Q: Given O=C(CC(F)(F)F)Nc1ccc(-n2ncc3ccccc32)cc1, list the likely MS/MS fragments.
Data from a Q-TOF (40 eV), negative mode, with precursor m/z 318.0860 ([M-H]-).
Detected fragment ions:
+++, above 30% of base peak: 234.0675 | ++, 5-30%: 232.0516,117.0469 | +, below 5%: 207.0572,108.9903,191.0590,258.0685
Collision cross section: 174.3
